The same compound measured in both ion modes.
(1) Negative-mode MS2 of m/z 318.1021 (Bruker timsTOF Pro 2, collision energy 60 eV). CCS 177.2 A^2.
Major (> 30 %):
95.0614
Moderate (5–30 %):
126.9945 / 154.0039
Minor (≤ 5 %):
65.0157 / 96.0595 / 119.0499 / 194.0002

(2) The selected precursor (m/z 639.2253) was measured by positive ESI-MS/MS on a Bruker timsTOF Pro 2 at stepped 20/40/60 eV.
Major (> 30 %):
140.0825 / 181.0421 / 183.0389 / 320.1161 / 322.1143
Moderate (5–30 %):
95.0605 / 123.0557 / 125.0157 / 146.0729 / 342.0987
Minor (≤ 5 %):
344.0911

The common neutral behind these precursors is 319.1094 from 318.1021 as [M-H]-; 319.1090 from 639.2253 as [2M+H]+.
{"formula": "C16H18ClN3O2", "fragments": "from the [M-H]- precursor, 126.9945 C6H4ClO-; 119.0499 C8H7O-; 95.0614 C5H7N2-", "smiles": "C(=O)(Cc1cc(C)[nH]n1)NC1CCCOc2cc(Cl)ccc21", "name": "N-(8-chloro-2,3,4,5-tetrahydro-1-benzoxepin-5-yl)-2-(5-methyl-1H-pyrazol-3-yl)acetamide"}
